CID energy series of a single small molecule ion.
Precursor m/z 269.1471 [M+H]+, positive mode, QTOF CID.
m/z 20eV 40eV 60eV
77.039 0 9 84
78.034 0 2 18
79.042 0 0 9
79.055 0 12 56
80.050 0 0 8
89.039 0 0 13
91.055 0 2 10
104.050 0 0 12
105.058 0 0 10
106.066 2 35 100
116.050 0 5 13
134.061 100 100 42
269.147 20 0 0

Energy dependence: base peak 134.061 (C8H8NO+) at low CE -> 106.066 (C7H8N+) at high CE.
{"formula": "C14H18F2N2O", "smiles": "CC(NCc1cccc(C(N)=O)c1)C1CC(F)(F)C1"}
